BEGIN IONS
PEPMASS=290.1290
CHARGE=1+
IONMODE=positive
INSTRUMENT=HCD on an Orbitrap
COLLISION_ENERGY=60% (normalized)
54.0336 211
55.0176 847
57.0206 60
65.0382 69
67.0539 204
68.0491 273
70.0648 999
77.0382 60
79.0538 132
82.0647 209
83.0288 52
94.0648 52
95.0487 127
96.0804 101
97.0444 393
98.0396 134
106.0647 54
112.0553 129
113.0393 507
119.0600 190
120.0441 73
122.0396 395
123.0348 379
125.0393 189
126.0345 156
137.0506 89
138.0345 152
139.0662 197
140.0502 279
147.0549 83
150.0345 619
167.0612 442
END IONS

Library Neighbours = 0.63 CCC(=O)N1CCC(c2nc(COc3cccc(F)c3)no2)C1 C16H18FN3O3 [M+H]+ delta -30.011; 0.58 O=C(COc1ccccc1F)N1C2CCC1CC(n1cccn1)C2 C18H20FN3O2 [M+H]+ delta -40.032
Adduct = [M+H]+
Formula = C15H16FN3O2
Fragments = 167.0612 C8H8FN2O+, 113.0393 C6H6FO+, 70.0648 C4H8N+
Diagnostic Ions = 70.0648 = pyrrolinium (proline/pyrrolidine immonium)
Groups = secondary amine, benzene ring, pyrrolidine, aryl fluoride
Smiles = Fc1ccc(OCc2noc(C3CC34CCNC4)n2)cc1
